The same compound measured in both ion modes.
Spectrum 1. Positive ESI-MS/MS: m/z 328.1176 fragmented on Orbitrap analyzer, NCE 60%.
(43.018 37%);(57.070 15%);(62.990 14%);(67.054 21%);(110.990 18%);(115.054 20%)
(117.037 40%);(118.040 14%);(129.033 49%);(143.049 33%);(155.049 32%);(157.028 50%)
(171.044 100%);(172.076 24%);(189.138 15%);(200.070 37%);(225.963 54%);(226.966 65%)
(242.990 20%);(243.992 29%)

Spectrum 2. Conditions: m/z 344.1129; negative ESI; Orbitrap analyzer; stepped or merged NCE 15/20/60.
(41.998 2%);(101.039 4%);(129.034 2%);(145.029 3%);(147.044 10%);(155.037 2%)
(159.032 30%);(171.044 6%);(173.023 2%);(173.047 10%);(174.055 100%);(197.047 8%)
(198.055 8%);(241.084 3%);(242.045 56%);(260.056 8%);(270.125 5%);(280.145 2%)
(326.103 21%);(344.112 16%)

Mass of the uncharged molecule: 345.1209 from 328.1176 as [M+H-H2O]+, 345.1202 from 344.1129 as [M-H]-.
Question: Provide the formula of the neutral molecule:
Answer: C18H19NO6
Question: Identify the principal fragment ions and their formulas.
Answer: from the [M-H]- precursor, 326.103 C18H16NO5-, 242.045 C13H8NO4-, 174.055 C10H8NO2-, 159.032 C9H5NO2-, 147.044 C9H7O2-
Question: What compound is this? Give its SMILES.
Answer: CC1=C(C(=O)OCC2CCCO2)C2(O)C(=O)c3ccccc3C2(O)N1
